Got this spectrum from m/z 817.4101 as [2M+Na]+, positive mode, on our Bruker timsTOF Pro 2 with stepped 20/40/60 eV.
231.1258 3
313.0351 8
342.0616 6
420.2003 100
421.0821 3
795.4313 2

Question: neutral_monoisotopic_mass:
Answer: 397.2114
Question: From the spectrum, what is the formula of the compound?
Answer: C21H27N5O3
Question: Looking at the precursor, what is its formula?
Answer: C42H54N10NaO6+
Question: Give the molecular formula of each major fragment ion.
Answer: 420.2003 C21H27N5NaO3+
Question: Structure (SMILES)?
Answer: Cn1c(C2C(C3CC3)CCN2C(=O)NCc2ccc3c(c2)COCC3)n[nH]c1=O
